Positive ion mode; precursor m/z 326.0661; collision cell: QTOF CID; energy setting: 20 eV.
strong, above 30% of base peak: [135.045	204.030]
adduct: [M+H]+
formula: C17H11NO6
smiles: c1c(C(=O)O)ccc2c1C(=O)N(Cc1ccc3c(c1)OCO3)C2=O
